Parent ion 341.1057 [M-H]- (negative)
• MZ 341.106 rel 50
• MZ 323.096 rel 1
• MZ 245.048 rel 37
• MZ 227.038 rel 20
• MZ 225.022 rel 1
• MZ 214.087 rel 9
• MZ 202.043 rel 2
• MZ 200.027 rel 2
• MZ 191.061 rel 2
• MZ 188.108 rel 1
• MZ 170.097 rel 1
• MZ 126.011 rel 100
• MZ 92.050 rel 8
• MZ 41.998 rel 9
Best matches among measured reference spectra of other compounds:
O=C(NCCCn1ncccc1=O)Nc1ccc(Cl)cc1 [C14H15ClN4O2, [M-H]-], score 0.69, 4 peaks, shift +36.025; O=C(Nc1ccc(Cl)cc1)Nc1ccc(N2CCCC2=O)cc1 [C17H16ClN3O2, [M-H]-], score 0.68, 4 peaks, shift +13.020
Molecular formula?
C19H19ClN2O2
Exercise: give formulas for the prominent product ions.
245.048 C13H10ClN2O-, 227.038 C13H8ClN2-, 214.087 C13H12NO2-, 126.011 C6H5ClN-, 92.050 C6H6N-, 41.998 CNO-
Substructures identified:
amide, benzene ring, aryl chloride
Can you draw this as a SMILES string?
c1(NC(=O)c2ccccc2NC(=O)C2CCCC2)ccc(Cl)cc1
Instrument:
Orbitrap ID-X, MSn scans merged into one pseudo-MS2
CE:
stepped or merged NCE 20/30/40/45/60
